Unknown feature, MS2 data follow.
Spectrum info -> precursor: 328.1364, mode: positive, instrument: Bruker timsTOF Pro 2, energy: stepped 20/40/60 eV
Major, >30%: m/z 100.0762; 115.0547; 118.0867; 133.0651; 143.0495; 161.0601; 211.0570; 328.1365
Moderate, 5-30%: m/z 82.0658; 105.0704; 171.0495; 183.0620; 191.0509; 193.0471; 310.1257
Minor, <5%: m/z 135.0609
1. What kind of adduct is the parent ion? [M+H]+
2. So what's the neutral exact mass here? 327.1282
3. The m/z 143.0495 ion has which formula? C10H7O+
4. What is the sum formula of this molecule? C16H19F2NO4
5. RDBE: 7
6. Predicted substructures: amide; alcohol; benzene ring; pyrrolidine
7. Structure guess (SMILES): O=C(C1CC1c1ccc(OC(F)F)cc1)N1CC(O)CC1CO
